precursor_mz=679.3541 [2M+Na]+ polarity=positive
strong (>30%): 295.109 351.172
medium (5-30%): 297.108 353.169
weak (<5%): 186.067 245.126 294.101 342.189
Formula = C16H28N2O3S
Fragments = 295.109 C12H20N2NaO3S+, 245.126 C12H18N2NaO2+
Smiles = CC(C)(C)S(=O)CCNC(=O)C1CCCN(C(=O)C2CC2)C1
Instrument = Bruker timsTOF Pro 2
Collision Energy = 20/40/60 eV combined
Ccs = 257.6
